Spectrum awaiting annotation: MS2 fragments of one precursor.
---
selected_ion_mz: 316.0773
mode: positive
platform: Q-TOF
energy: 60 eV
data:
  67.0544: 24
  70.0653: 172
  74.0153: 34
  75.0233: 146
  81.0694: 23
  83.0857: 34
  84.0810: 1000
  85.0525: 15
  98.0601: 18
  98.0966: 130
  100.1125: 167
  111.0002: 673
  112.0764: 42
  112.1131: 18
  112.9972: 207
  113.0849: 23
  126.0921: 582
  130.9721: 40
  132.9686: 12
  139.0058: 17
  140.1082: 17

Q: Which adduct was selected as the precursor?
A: [M+H]+
Q: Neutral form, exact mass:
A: 315.0696
Q: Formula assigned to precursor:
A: C14H19ClNO3S+
Q: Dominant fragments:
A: 126.0921 C7H12NO+, 112.0764 C6H10NO+, 111.0002 C6H4Cl+, 100.1125 C6H14N+, 98.0966 C6H12N+, 84.0810 C5H10N+, 75.0233 C6H3+, 70.0653 C4H8N+
Q: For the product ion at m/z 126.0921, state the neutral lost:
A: C7H7ClO2S
Q: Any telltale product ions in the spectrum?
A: 84.0810 = tetrahydropyridinium (piperidine type)
Q: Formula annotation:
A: C14H18ClNO3S
Q: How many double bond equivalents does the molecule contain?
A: 6
Q: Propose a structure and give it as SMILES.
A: CC1CCCN(C(=O)CS(=O)(=O)c2cccc(Cl)c2)C1
Q: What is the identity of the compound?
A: 2-(3-chlorobenzenesulfonyl)-1-(3-methylpiperidin-1-yl)ethan-1-one
